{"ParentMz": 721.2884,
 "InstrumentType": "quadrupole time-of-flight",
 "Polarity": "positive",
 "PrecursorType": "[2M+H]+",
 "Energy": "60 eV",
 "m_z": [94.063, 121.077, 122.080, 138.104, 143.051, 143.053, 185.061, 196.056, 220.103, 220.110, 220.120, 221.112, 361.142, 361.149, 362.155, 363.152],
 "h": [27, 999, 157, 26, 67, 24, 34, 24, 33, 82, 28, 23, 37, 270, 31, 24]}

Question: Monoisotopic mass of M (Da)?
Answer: 360.1398
Question: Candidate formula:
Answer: C18H18F2N4O2
Question: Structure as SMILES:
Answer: O=C(NC1CCc2[nH]ncc2C1)C1CC(=O)N(c2ccc(F)cc2F)C1
